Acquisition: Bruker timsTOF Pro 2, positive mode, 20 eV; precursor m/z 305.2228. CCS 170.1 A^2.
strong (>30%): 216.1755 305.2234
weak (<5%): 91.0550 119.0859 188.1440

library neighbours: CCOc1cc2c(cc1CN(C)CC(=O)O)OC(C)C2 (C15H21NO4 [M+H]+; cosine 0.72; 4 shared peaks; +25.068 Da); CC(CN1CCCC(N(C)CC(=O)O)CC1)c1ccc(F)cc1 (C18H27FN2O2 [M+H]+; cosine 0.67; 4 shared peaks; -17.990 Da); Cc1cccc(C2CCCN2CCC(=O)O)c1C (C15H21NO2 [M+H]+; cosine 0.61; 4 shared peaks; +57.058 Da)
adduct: [M+H]+
formula: C18H28N2O2
groups: carboxylic acid; tertiary amine; benzene ring
smiles: CC(CN1CCCC(N(C)CC(=O)O)CC1)c1ccccc1
name: 2-{methyl[1-(2-phenylpropyl)azepan-4-yl]amino}acetic acid
